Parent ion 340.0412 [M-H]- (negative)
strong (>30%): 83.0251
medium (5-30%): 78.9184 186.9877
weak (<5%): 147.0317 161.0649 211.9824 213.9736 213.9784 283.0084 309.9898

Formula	C12H16BrN5O2
Fragments	186.9877 C6H8BrN2-; 83.0251 C3H3N2O-; 78.9184 Br-
Diagnostic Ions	78.9184 = bromide
Groups	amide; pyrazole; aryl bromide
Smiles	n1oc(C)nc1CN(C)C(=O)c1[nH]nc(C(C)C)c1Br
Name	4-bromo-N-methyl-N-[(5-methyl-1,2,4-oxadiazol-3-yl)methyl]-3-(propan-2-yl)-1H-pyrazole-5-carboxamide
Instrument	Bruker timsTOF Pro 2
Collision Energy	40 eV
Ccs	174.1
